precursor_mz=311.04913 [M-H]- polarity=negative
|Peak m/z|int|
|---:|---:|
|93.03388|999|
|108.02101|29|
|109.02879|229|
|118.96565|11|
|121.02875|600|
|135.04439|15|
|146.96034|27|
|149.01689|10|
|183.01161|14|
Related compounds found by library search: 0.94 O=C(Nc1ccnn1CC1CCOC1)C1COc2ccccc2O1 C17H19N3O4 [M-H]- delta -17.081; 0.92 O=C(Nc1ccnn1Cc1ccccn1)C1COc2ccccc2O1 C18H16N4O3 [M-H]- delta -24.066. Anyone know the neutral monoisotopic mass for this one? 312.0569. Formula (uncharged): C16H12N2O3S. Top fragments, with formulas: 121.02875 C7H5O2-, 109.02879 C6H5O2-, 93.03388 C6H5O-. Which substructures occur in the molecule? amide; benzene ring; thiazole. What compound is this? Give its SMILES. O=C(Nc1ccc2ncsc2c1)C1COc2ccccc2O1. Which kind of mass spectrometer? Orbitrap ID-X. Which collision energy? 60% (normalized).
